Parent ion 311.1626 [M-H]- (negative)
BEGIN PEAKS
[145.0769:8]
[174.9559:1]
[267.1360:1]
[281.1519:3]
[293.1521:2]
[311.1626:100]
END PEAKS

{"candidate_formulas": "C16H20N6O (+0.1 ppm), C18H23F3O (-0.7 ppm), C13H29O6P (-1.0 ppm), C16H28N2S2 (+1.6 ppm), C15H24F4O2 (-4.4 ppm); 15 CHNOPSFCl formulas within 5 ppm", "formula": "C16H20N6O", "smiles": "Cc1cc(C)cc(Nc2nc(NCCO)c3cnn(C)c3n2)c1", "instrument": "Orbitrap ID-X", "collision_energy": "20% (normalized)"}
